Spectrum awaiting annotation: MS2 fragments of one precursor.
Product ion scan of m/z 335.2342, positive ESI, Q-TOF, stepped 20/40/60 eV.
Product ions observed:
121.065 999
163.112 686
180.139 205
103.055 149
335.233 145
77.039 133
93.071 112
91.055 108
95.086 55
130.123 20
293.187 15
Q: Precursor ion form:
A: [M+H]+
Q: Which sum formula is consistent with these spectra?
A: C19H30N2O3
Q: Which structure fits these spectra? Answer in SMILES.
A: C1CC(CO)CCC1NC(=O)NCCc1ccc(OC(C)C)cc1
